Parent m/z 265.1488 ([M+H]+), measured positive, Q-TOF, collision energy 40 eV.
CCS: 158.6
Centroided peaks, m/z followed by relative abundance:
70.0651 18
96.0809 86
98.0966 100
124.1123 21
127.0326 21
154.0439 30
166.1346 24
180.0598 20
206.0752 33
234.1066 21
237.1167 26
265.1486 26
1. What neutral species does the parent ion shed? C2H4 (ethylene) to 237.1167
2. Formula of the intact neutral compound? C13H20N4S
3. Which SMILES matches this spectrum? CN1C2CCC1CN(c1nc(C3CC3)ns1)CC2
